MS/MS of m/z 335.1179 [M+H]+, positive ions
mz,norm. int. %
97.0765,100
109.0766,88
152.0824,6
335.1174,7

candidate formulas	C13H12F2N8O (+1.2 ppm), C15H18N4O3S (+2.0 ppm), C12H17ClF2N6O (-4.2 ppm), C14H22O7S (+6.0 ppm); 77 CHNOPSFCl formulas within 10 ppm
formula	C15H18N4O3S
fragments	152.0824 C7H10N3O+; 109.0766 C6H9N2+; 97.0765 C5H9N2+
name	3-[(1,5-dimethyl-1H-pyrazol-4-yl)methyl]-1-(1,1-dioxo-2,3-dihydro-1lambda6-benzothiophen-3-yl)urea
smiles	Cc1c(CNC(=O)NC2CS(=O)(=O)c3ccccc32)cnn1C
instrument	Bruker timsTOF Pro 2
collision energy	20 eV
ccs	174.3
